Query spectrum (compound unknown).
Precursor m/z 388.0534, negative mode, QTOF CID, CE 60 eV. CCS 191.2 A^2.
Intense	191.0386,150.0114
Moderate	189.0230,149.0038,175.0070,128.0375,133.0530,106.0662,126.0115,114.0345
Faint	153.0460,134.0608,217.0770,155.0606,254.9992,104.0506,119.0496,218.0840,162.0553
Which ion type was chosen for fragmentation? [M-H]-. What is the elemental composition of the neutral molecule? C18H16ClN3O3S. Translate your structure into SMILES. Cc1c(S(=O)(=O)Nc2ccc3c(c2)COC3)cnn1-c1ccccc1Cl.
